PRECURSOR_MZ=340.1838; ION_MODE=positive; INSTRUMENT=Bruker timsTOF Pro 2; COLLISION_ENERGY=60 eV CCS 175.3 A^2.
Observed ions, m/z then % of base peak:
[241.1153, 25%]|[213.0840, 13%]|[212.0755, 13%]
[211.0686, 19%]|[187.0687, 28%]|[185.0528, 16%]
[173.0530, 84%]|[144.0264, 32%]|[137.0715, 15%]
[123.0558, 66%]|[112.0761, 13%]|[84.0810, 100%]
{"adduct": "[M+H]+", "candidate_formulas": "C18H27FNO2P (+0.5 ppm), C20H25N3S (-1.2 ppm), C17H23F2N3O2 (+2.0 ppm), C14H27F2N3O2S (-7.9 ppm), C13H19F2N9 (+10.0 ppm); 33 CHNOPSFCl formulas within 10 ppm", "formula": "C17H23F2N3O2", "precursor_ion": "C17H24F2N3O2+", "fragments": "173.0530 C7H7F2N2O+; 123.0558 C6H7N2O+; 84.0810 C5H10N+", "smiles": "O=C1CCCCN1CC1CCN(c2ccc(OC(F)F)cn2)CC1"}
